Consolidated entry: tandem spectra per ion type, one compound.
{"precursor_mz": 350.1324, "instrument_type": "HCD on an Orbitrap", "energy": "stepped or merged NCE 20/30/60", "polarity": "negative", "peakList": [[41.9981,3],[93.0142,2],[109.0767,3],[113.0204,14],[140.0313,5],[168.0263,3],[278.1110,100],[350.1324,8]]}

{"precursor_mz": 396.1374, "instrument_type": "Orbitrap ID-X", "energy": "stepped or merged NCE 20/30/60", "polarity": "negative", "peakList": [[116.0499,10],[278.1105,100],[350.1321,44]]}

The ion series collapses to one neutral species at 351.1397 from 350.1324 as [M-H]-, 351.1392 from 396.1374 as [M+HCOO]-.
{"formula": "C17H19F2N3O3", "fragments": "from the [M-H]- precursor, 278.1110 C14H14F2N3O-, 168.0263 C8H4F2NO-, 140.0313 C7H4F2N-, 113.0204 C6H3F2-, 41.9981 CNO-", "smiles": "Cc1nn(C)c(C)c1C(=O)N(CCC(=O)O)Cc1ccc(F)c(F)c1"}
